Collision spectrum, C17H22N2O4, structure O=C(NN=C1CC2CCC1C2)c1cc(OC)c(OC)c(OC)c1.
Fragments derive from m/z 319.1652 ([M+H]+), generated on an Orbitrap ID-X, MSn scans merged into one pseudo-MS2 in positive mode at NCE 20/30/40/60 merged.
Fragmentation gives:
big peaks [> 30 %] | 319.165 [C17H23N2O4+]	195.065 [C10H11O4+]	67.054 [C5H7+]
mid-size peaks [5–30 %] | 194.081 [C10H12NO3+]	154.062 [C8H10O3+]	169.086 [C9H13O3+]	81.070 [C6H9+]	152.047 [C8H8O3+]
